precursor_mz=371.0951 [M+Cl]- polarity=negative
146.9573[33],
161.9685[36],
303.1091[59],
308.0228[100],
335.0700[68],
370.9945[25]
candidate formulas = C15H20N4O3S (+0.3 ppm), C10H23F2N2O6P (-1.4 ppm), C14H22ClFN2O4 (+1.4 ppm), C13H25N2O4PS (-4.7 ppm); 31 CHNOPSFCl formulas within 5 ppm
formula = C15H20N4O3S
instrument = Orbitrap ID-X
collision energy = stepped or merged NCE 15/20/60
